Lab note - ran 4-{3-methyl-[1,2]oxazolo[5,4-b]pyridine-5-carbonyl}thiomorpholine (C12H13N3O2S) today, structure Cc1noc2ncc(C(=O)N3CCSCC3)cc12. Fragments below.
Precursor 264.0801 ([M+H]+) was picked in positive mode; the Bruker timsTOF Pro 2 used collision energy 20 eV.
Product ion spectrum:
# DOMINANT [above 30% of base peak]
161.0350 [C8H5N2O2+] 163.0509 [C8H7N2O2+] 264.0810 [C12H14N3O2S+]
# INTERMEDIATE [5-30%]
133.0399 [C7H5N2O+]
# MINOR [below 5%]
102.0380 [C4H8NS+] 136.0398
